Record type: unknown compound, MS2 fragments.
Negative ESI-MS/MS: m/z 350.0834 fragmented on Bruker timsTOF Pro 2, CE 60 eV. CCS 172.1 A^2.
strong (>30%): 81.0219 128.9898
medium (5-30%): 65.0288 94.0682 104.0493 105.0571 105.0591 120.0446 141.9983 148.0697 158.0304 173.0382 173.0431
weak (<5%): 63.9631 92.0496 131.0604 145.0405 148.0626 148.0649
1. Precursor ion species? [M-H]-
2. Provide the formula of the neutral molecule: C15H17N3O5S
3. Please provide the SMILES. CCn1cc(S(=O)(=O)N(C)c2ccc(C(N)=O)cc2)cc1C(=O)O
